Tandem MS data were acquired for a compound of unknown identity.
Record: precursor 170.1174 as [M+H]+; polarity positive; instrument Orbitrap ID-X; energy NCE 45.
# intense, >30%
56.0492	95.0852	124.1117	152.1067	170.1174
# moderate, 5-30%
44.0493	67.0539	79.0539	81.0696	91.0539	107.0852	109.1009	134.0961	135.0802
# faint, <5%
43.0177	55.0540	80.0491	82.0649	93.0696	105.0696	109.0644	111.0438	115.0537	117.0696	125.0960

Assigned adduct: [M+H]+. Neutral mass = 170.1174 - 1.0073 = 169.1101 Da.
Restricting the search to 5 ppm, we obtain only C9H15NO2 (deviation -0.9 ppm, RDBE 3).
Key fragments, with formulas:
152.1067 C9H14NO+, loss of water (H2O)
134.0961 C9H12N+, loss of two waters (H4O2)
124.1117 C8H14N+, loss of formic acid (or H2O + CO) (CH2O2)
107.0852 C8H11+, loss of CH5NO2
95.0852 C7H11+, loss of C2H5NO2
81.0696 C6H9+, loss of C3H7NO2
79.0539 C6H7+, loss of C3H9NO2
67.0539 C5H7+, loss of C4H9NO2
56.0492 C3H6N+, loss of C6H10O2
The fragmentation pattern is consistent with O=C(O)C1C2CCCC1CNC2, formula C9H15NO2.
